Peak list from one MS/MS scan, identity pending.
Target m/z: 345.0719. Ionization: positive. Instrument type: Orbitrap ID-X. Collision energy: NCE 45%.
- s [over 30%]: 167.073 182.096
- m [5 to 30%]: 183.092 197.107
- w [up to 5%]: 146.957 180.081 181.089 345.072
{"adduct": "[M+H]+", "formula": "C17H16N2O2S2", "smiles": "Cc1cccc(-c2ncccc2CNS(=O)(=O)c2cccs2)c1", "name": "N-{[2-(3-METHYLPHENYL)PYRIDIN-3-YL]METHYL}THIOPHENE-2-SULFONAMIDE"}
